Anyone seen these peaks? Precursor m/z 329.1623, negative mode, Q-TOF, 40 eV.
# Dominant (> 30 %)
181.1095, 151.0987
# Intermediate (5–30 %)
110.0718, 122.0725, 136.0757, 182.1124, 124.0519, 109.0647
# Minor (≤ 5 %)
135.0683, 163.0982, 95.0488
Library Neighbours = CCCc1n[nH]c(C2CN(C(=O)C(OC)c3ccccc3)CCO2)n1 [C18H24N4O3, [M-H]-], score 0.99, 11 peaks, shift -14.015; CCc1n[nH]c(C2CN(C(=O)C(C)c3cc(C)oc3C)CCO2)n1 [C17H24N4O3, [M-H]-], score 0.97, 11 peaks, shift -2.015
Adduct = [M-H]-
Formula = C17H22N4O3
Fragments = 181.1095 C8H13N4O-, 151.0987 C7H11N4-, 136.0757 C8H10NO-, 135.0683 C6H7N4-, 124.0519 C5H6N3O-, 122.0725 C6H8N3-, 110.0718 C5H8N3-, 109.0647 C7H9O-
Smiles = CCc1n[nH]c(C2CN(C(=O)C(OC)c3ccccc3)CCO2)n1
